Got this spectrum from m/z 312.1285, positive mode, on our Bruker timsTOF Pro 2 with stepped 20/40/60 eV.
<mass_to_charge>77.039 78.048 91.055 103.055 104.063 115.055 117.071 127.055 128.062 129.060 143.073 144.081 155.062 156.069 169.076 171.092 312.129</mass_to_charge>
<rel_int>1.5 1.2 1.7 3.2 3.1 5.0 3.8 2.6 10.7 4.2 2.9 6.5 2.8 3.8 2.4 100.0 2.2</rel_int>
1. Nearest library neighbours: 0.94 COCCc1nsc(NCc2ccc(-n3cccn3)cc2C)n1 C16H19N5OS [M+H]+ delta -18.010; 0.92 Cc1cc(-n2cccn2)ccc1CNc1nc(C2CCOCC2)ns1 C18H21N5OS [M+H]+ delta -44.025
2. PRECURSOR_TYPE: [M+H-CH3OH]+
3. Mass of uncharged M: 343.1467
4. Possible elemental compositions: C13H24ClF2N3O3 (0.0 ppm), C17H21N5OS (+2.2 ppm), C12H21F4N5S (+6.0 ppm), C15H31Cl2NOS (-8.5 ppm), C14H17N9O2 (-9.0 ppm); 49 CHNOPSFCl formulas within 10 ppm
5. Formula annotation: C17H21N5OS
6. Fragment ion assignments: 171.092 C11H11N2+, 156.069 C10H8N2+, 103.055 C8H7+
7. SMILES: COC(C)(C)c1nsc(NCc2ccc(-n3cccn3)cc2C)n1
